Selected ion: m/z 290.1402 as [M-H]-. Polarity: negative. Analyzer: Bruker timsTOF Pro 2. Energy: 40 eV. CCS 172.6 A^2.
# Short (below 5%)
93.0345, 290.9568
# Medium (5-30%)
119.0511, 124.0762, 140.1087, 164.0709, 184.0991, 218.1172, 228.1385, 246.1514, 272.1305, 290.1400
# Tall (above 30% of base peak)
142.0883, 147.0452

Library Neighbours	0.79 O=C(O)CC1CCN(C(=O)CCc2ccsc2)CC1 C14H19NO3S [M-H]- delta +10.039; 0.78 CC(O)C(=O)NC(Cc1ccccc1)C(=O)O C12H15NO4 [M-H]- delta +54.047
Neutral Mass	291.1471
Formula	C16H21NO4
Fragments	246.1514 C15H20NO2-; 147.0452 C9H7O2-; 142.0883 C7H12NO2-; 124.0762 C7H10NO-; 119.0511 C8H7O-
Rdbe	7
Smiles	O=C(O)CC1CCN(C(=O)CCc2ccc(O)cc2)CC1
